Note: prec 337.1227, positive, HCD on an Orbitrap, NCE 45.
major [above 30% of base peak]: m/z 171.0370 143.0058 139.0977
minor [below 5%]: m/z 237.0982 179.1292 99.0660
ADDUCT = [M+H]+
FORMULA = C16H18ClFN4O
FRAGMENTS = 171.0370 C9H9ClF+; 139.0977 C6H11N4+
SMILES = Cc1nnc(NC(=O)C(C)(C)c2ccc(Cl)cc2F)n1C1CC1
